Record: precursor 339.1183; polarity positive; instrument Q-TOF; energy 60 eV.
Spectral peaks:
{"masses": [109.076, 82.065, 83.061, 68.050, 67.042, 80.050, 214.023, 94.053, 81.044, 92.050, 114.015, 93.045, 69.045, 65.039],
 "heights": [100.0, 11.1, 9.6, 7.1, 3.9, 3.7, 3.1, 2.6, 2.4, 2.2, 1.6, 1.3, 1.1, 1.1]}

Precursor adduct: [M+H]+. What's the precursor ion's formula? C14H14F3N6O+. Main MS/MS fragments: 214.023 C8H3F3N3O+; 109.076 C6H9N2+; 83.061 C4H7N2+; 80.050 C5H6N+. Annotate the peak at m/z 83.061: C4H7N2+. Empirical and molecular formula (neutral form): C14H13F3N6O. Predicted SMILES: CC(NC(=O)c1cc2nccc(C(F)(F)F)n2n1)c1ccn(C)n1. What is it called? N-[1-(1-methyl-1H-pyrazol-3-yl)ethyl]-7-(trifluoromethyl)pyrazolo[1,5-a]pyrimidine-2-carboxamide.
